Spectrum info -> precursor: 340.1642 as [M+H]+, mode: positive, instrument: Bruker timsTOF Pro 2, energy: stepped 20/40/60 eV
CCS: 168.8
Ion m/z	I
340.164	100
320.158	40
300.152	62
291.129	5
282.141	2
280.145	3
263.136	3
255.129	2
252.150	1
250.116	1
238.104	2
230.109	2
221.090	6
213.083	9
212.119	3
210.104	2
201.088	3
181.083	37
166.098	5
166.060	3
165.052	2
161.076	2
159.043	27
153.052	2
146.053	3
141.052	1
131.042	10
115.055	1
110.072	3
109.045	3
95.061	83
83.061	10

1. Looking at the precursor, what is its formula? C17H21F3N3O+
2. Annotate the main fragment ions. 320.158 C17H20F2N3O+; 300.152 C17H19FN3O+; 291.129 C16H17F2N2O+; 201.088 C11H12F3+; 166.098 C8H12N3O+; 159.043 C8H6F3+; 83.061 C4H7N2+
3. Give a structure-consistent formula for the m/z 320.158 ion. C17H20F2N3O+
4. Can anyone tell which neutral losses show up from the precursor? FH (hydrogen fluoride) to 320.158
5. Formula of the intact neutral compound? C17H20F3N3O
6. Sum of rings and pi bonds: 8
7. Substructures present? amide; benzene ring; pyrazole; trifluoromethyl
8. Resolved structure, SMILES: CCC(Cc1ccc(C(F)(F)F)cc1)C(=O)NCc1ccnn1C
